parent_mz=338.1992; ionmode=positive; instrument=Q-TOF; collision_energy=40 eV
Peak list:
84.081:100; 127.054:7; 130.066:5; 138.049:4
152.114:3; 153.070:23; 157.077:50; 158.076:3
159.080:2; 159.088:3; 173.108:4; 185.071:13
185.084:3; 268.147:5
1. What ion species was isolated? [M+H]+
2. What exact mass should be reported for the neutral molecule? 337.1903
3. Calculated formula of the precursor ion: C19H24N5O+
4. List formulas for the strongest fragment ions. 157.077 C10H9N2+
5. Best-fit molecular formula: C19H23N5O
6. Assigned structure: CC(C)(C)c1nn(-c2ccccc2)cc1CNc1nnc(C2CC2)o1
7. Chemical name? N-[(3-tert-butyl-1-phenyl-1H-pyrazol-4-yl)methyl]-5-cyclopropyl-1,3,4-oxadiazol-2-amine
